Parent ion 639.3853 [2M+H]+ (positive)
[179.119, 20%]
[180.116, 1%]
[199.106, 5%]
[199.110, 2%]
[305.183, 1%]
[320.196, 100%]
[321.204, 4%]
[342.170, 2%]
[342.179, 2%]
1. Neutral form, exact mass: 319.1896
2. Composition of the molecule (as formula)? C17H25N3O3
3. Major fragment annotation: 320.196 C17H26N3O3+, 179.119 C10H15N2O+
4. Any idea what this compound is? 2-({[1-(oxolan-2-yl)ethyl]carbamoyl}amino)-N-(2-phenylethyl)acetamide
5. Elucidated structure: CC(NC(=O)NCC(=O)NCCc1ccccc1)C1CCCO1
6. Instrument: Bruker timsTOF Pro 2
7. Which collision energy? 20 eV
8. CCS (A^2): 249.5
